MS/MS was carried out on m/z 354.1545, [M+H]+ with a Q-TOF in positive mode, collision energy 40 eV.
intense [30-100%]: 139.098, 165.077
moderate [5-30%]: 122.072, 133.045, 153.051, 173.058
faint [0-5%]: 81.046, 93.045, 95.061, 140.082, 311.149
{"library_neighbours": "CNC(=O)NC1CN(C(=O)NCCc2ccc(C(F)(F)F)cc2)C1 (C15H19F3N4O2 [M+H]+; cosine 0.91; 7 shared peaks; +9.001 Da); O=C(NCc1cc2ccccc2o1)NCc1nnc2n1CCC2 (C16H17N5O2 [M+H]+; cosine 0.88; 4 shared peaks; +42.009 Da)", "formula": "C16H18F3N5O", "groups": "urea; benzene ring; pyrimidine; trifluoromethyl", "smiles": "CN(C)c1ccnc(NC(=O)NCc2ccccc2CC(F)(F)F)n1"}
